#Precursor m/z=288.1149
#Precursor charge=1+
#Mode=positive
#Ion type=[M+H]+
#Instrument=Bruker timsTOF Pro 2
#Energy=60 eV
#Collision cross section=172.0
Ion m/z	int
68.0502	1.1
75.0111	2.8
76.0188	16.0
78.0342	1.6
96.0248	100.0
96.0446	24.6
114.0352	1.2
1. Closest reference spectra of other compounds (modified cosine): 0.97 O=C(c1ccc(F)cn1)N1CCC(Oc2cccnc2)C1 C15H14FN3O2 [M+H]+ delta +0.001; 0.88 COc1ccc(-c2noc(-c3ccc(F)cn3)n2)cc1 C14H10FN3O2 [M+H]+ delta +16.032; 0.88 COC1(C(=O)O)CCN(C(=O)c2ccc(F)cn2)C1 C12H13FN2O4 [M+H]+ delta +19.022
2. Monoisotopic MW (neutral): 287.1070
3. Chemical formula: C15H14FN3O2
4. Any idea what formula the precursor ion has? C15H15FN3O2+
5. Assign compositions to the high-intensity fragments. 96.0446 C5H6NO+; 96.0248 C5H3FN+
6. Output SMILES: O=C(c1ccc(F)cn1)N1CCC(Oc2ccncc2)C1
7. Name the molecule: 5-fluoro-2-[(3R)-3-(pyridin-4-yloxy)pyrrolidine-1-carbonyl]pyridine
